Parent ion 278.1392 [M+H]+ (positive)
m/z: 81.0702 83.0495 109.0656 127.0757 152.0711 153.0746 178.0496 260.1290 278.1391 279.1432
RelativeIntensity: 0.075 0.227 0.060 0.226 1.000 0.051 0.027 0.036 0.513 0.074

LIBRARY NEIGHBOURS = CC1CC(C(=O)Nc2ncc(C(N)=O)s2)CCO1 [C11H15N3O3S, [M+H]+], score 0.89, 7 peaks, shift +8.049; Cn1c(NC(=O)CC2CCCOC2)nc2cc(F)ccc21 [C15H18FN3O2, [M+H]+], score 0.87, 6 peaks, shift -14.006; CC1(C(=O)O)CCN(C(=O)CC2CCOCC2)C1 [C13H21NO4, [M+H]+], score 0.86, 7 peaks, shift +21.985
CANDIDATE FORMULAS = C15H19NO4 (+1.9 ppm), C8H16F5N5 (-2.4 ppm), C16H15N5 (-3.0 ppm), C13H24FNS2 (-5.4 ppm), C13H16FN5O (-7.1 ppm); 15 CHNOPSFCl formulas within 10 ppm
FORMULA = C15H19NO4
FRAGMENTS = 152.0711 C8H10NO2+; 127.0757 C7H11O2+; 109.0656 C7H9O+; 83.0495 C5H7O+; 81.0702 C6H9+
SMILES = O=C(CCC1CCOC1)Nc1cccc2c1OCCO2
INSTRUMENT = Bruker timsTOF Pro 2
COLLISION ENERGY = 20 eV
CCS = 164.9
